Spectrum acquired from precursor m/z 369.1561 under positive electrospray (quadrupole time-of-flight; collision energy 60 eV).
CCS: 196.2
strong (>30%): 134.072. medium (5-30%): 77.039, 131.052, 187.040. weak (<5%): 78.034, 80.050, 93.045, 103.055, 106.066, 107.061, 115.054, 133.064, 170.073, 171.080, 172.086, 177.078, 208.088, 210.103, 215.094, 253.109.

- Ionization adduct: [M+H]+
- Neutral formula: C19H20N4O4
- Structure, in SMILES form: COCc1nc2n(n1)CC(NC(=O)c1ccc(Oc3ccccc3)o1)CC2
